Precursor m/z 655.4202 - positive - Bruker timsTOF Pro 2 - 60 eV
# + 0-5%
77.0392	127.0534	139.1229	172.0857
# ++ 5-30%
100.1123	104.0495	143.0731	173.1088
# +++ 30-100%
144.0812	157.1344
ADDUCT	[2M+H]+
FORMULA	C18H25N5O
SMILES	CC(NCC(=O)N1CCCCCC1)c1cn(-c2ccccc2)nn1
NAME	1-(azepan-1-yl)-2-{[1-(1-phenyl-1H-1,2,3-triazol-4-yl)ethyl]amino}ethan-1-one
